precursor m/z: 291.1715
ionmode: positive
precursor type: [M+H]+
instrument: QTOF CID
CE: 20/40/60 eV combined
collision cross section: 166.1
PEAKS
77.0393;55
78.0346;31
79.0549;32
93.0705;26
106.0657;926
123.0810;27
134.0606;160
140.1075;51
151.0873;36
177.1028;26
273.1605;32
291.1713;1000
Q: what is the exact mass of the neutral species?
290.1630
Predicted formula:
C16H22N2O3
Molecular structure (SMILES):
C(CC(=O)NC1CC(O)C12CCOCC2)c1ccncc1
What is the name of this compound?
N-[(1R,3R)-3-hydroxy-7-oxaspiro[3.5]nonan-1-yl]-3-(pyridin-4-yl)propanamide
